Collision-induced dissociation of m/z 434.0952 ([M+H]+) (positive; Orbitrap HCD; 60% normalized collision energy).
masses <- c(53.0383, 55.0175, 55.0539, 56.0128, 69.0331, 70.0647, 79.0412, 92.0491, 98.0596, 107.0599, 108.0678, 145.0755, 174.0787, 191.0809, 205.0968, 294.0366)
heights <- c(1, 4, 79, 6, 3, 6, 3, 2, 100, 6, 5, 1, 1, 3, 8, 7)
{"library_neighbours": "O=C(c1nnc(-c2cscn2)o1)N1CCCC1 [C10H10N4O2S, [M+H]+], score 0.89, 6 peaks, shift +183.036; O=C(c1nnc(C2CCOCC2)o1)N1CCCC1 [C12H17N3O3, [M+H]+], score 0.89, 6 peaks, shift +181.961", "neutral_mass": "433.0878", "candidate_formulas": "C18H19N5O4S2 (+0.2 ppm), C15H20N3O10P (-1.6 ppm), C13H26Cl2N5O3PS (+1.9 ppm); 139 CHNOPSFCl formulas within 5 ppm", "formula": "C18H19N5O4S2", "fragments": "108.0678 C6H8N2+, 107.0599 C6H7N2+, 98.0596 C5H8NO+, 79.0412 C5H5N+, 70.0647 C4H8N+, 56.0128 C2H2NO+, 55.0539 C4H7+, 55.0175 C3H3O+", "diagnostic_ions": "70.0647 = pyrrolinium (proline/pyrrolidine immonium)", "groups": "amide, sulfonamide, pyridine, pyrrolidine, thiophene", "smiles": "Cc1sc(-c2nnc(C(=O)N3CCCC3)o2)cc1S(=O)(=O)NCc1cccnc1", "name": "2-METHYL-N-[(PYRIDIN-3-YL)METHYL]-5-[5-(PYRROLIDINE-1-CARBONYL)-1,3,4-OXADIAZOL-2-YL]THIOPHENE-3-SULFONAMIDE"}
